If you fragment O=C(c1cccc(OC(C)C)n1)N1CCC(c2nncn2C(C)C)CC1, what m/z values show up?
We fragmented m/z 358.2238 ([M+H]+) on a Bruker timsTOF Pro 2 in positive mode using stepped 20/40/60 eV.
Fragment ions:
strong (>30%): 94.0292 122.0242 153.1142 274.1307 316.1776 358.2247
medium (5-30%): 66.0342 151.0983
